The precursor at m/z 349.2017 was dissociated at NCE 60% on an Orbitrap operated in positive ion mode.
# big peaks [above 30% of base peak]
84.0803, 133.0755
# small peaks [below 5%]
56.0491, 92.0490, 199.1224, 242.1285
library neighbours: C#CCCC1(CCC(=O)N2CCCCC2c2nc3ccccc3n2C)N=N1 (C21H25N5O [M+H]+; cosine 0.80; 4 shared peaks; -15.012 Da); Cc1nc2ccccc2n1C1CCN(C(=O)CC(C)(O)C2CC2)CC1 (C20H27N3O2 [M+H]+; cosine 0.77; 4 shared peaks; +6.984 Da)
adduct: [M+H]+
candidate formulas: C13H25F5N4O (-1.2 ppm), C21H24N4O (-1.7 ppm), C15H29ClN4O3 (+4.6 ppm), C18H25FN4O2 (-5.0 ppm); 16 CHNOPSFCl formulas within 5 ppm
formula: C21H24N4O
fragments: 133.0755 C8H9N2+; 84.0803 C5H10N+
smiles: C1CCC(c2nc3ccccc3n2C)N(C(=O)NCc2ccccc2)C1
